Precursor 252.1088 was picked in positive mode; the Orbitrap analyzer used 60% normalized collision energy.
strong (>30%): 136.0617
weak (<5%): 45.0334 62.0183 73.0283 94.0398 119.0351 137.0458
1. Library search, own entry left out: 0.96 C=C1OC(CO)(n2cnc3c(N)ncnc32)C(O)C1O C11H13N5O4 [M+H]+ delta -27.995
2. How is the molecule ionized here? [M+H]+
3. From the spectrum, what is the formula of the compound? C10H13N5O3
4. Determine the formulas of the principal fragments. 136.0617 C5H6N5+, 119.0351 C5H3N4+
5. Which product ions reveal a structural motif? 136.0617 = protonated adenine
6. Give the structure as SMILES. CC1OC(n2cnc3c(N)ncnc32)C(O)C1O
7. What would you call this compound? 5'-deoxyadenosine
8. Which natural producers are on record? Escherichia coli
